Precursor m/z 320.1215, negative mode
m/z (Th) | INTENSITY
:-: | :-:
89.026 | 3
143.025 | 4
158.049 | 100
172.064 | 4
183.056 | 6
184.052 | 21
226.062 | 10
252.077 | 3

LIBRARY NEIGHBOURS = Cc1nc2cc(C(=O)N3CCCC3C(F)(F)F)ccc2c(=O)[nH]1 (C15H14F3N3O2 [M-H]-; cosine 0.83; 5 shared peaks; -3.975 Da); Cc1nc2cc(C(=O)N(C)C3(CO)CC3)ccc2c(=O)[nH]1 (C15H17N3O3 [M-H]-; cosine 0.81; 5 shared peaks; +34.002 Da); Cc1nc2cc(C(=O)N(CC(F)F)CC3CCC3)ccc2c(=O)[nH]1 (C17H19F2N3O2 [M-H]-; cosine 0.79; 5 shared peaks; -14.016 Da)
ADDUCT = [M-H]-
FORMULA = C16H17F2N3O2
FRAGMENTS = 252.077 C14H10N3O2-, 226.062 C12H8N3O2-, 184.052 C10H6N3O-, 158.049 C9H6N2O-, 143.025 C8H3N2O-
SMILES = Cc1nc2cc(C(=O)N(CC(F)F)C3CCC3)ccc2c(=O)[nH]1
INSTRUMENT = Bruker timsTOF Pro 2
COLLISION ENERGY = 60 eV
CCS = 176.9
